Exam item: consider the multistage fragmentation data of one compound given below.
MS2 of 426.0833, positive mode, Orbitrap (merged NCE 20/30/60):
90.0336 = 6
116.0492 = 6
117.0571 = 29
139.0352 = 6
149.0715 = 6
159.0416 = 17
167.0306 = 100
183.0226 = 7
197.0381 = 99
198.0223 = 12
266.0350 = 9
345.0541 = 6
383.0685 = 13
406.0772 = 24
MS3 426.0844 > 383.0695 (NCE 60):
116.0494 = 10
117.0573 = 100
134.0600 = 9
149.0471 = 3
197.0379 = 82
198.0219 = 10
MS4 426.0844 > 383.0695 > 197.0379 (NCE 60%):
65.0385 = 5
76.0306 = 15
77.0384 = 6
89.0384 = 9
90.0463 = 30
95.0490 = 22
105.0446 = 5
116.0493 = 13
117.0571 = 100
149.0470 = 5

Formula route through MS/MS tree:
C17H15F3N5O3S+ -(HN3)-> C17H14F3N2O3S+
Precursor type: [M+H]+. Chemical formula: C17H14F3N5O3S. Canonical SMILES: Cn1nnnc1-c1cccc(S(=O)(=O)NC(=O)Cc2ccc(C(F)(F)F)cc2)c1.
